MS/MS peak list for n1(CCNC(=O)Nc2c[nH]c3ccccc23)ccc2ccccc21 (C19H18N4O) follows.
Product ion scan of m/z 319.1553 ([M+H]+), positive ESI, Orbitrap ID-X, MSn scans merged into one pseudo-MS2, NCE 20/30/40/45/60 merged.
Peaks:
mz,intensity
202.0973,100
159.0551,41
133.0757,41
135.0551,35
117.0571,34
319.1554,32
106.0649,30
161.1070,21
131.0602,19
65.0384,16
